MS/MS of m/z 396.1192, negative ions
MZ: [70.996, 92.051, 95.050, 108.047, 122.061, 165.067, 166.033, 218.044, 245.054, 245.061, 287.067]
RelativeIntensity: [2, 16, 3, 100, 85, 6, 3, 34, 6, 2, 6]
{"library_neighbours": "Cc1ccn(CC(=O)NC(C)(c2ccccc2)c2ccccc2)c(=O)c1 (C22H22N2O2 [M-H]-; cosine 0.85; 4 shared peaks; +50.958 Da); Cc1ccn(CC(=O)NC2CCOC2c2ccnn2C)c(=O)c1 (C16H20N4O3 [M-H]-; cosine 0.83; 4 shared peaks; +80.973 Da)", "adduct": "[M-H]-", "candidate_formulas": "C15H25ClF5NOS (-0.2 ppm), C15H28ClN3O3S2 (+1.0 ppm), C21H20FN3O2S (+1.1 ppm); 152 CHNOPSFCl formulas within 10 ppm", "formula": "C21H20FN3O2S", "smiles": "Cc1ccn(CC(=O)NC2CCCc3nc(-c4ccc(F)cc4)sc32)c(=O)c1", "instrument": "Bruker timsTOF Pro 2", "collision_energy": "40 eV", "ccs": "200.1"}
